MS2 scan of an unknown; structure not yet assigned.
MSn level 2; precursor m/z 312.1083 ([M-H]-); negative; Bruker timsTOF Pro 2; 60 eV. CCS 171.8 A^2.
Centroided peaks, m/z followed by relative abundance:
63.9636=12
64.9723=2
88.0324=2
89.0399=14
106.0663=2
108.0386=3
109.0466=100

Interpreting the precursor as [M-H]- gives M = 312.1083 + 1.0073, i.e. 313.1156 Da.
Entry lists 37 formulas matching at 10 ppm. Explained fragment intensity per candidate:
C15H20FNO3S +2.5 ppm, 100%
C13H17F2N5S -5.4 ppm, 91%
C9H21FN5O2PS +5.8 ppm, 100%
C8H17F2N7O2S +7.4 ppm, 100%
Both C15H20FNO3S and C8H17F2N7O2S account for the product ions equally. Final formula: C15H20FNO3S (+2.5 ppm, RDBE 6).
Breaking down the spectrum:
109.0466 C7H6F-, loss of C8H13NO3S
108.0386 C7H5F-, loss of C8H14NO3S
89.0399 C7H5-, loss of C8H14FNO3S
63.9636 O2S-, loss of C15H19FNO
These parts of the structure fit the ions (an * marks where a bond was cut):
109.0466 *Cc1cccc(F)c1
108.0386 *Cc1cccc(F)c1
89.0399 *Cc1cccc(*)c1
The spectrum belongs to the C15H20FNO3S compound COC1CC(NS(=O)(=O)Cc2cccc(F)c2)C12CCC2.
